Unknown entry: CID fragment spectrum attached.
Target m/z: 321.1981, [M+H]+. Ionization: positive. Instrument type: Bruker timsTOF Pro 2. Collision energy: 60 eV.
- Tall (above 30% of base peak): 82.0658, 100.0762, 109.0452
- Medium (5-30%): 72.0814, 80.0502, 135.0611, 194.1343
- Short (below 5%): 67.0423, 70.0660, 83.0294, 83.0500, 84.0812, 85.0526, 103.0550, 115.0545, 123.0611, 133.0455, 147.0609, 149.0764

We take [M+H]+, so the intact neutral weighs 321.1981 - 1.0073 = 320.1908 Da.
Candidates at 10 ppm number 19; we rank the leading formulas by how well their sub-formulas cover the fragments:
C18H25FN2O2 +2.6 ppm, 100%
C11H22F2N8O +7.4 ppm, 93%
C13H28N4O3S +8.2 ppm, 75%
Going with C18H25FN2O2 here - most fragments fit it, +2.6 ppm off, RDBE 7.
What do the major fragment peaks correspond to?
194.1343 C12H17FN+, loss of C6H9NO2
149.0764 C10H10F+, loss of C8H16N2O2
135.0611 C9H8F+, loss of C9H18N2O2
109.0452 C7H6F+, loss of C11H20N2O2; fluorobenzyl
100.0762 C5H10NO+, loss of C13H16FNO
82.0658 C5H8N+, loss of C13H18FNO2
72.0814 C4H10N+, loss of C14H16FNO2
70.0660 C4H8N+, loss of C14H18FNO2
Which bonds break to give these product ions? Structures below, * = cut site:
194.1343 *N1CCC(Cc2ccccc2F)CC1
109.0452 *Cc1ccccc1F
100.0762 *C1NCCOC1C
82.0658 *C1CCN(*)CC1
So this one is (2R,3S)-3-{4-[(2-fluorophenyl)methyl]piperidine-1-carbonyl}-2-methylmorpholine, C18H25FN2O2, with SMILES CC1OCCNC1C(=O)N1CCC(Cc2ccccc2F)CC1.
